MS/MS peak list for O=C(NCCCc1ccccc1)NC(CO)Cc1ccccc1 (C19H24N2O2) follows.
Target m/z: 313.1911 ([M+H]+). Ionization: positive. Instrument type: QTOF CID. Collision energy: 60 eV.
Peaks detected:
mz	65.039	91.055	105.070	115.055	117.070
abundance	3	100	6	8	14
annotation	-	C7H7+	C8H9+	C9H7+	C9H9+
Ion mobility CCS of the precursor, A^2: 171.7
